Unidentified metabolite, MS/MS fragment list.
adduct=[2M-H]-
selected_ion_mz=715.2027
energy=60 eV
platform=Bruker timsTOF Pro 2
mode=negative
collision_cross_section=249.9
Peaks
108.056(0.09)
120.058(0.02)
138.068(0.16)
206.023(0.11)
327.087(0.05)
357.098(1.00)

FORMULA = C15H14F4N4O2
SMILES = O=C(NCC1CCOC1c1ncn[nH]1)c1ccc(F)c(C(F)(F)F)c1
